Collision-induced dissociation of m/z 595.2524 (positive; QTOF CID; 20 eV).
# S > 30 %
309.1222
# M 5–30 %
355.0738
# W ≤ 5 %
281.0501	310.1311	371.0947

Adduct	[2M+Na]+
Neutral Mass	286.1317
Formula	C16H18N2O3
Precursor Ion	C32H36N4NaO6+
